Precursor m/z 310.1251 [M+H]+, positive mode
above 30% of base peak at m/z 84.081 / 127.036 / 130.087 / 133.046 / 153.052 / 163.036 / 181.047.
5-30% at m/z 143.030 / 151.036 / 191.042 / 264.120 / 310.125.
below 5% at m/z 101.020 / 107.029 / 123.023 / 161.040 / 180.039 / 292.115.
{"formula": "C16H17F2NO3", "fragments": "181.047 C10H7F2O+; 163.036 C10H5F2+; 153.052 C9H7F2+; 130.087 C6H12NO2+; 84.081 C5H10N+", "groups": "carboxylic acid, amide, benzene ring, piperidine, aryl fluoride", "smiles": "O=C(O)C1CCCCN1C(=O)C1CC1c1ccc(F)cc1F", "name": "(2R)-1-[2-(2,4-difluorophenyl)cyclopropanecarbonyl]piperidine-2-carboxylic acid", "instrument": "Bruker timsTOF Pro 2", "collision_energy": "stepped 20/40/60 eV", "ccs": "167.9"}
